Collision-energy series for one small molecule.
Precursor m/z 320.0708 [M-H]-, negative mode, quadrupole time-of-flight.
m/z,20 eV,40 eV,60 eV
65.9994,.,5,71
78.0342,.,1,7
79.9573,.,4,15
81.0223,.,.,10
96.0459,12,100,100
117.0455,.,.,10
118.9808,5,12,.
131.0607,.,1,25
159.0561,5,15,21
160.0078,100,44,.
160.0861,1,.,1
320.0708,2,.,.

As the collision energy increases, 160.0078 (C5H6NO3S-) gives way to 96.0459 (C5H6NO-) as the dominant ion.
Molecular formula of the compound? C14H15N3O4S
What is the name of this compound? 4-[(3,5-dimethyl-1,2-oxazol-4-yl)sulfonyl]-3-methyl-1,2,3,4-tetrahydroquinoxalin-2-one
Top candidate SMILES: Cc1noc(C)c1S(=O)(=O)N1c2ccccc2NC(=O)C1C
